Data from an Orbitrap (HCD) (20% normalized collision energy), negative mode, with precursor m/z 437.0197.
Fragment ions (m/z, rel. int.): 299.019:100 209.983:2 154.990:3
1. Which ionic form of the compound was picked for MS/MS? [M+HCOO]-
2. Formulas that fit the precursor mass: C17H16Cl2F2O2S (-0.3 ppm), C8H18Cl2F3N4O2PS (-0.6 ppm), C15H12ClF3N2O3S (+1.5 ppm), C11H11F3O12 (+3.2 ppm); 121 CHNOPSFCl formulas within 5 ppm
3. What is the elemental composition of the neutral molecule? C15H12ClF3N2O3S
4. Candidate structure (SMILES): O=C(NCCS(=O)(=O)c1ccc(C(F)(F)F)cn1)c1ccc(Cl)cc1
